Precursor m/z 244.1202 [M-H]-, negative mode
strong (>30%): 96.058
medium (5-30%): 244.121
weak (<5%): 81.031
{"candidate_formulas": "C12H15N5O (-0.7 ppm), C12H23NS2 (+1.2 ppm), C7H15F4N5 (+4.6 ppm), C11H20ClN3O (-8.2 ppm); 7 CHNOPSFCl formulas within 10 ppm", "formula": "C12H15N5O", "smiles": "Cc1cccnc1CNC(=O)Nc1ccnn1C", "instrument": "Bruker timsTOF Pro 2", "collision_energy": "20 eV", "ccs": "160.5"}
